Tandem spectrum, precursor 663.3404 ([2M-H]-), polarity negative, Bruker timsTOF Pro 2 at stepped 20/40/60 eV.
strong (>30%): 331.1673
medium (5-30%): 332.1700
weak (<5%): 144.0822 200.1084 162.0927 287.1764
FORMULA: C18H24N2O4
FRAGMENTS: 331.1673 C18H23N2O4-
RDBE: 8
SMILES: COc1ccccc1C1(CNC(=O)C2CCC(C(=O)O)NC2)CC1
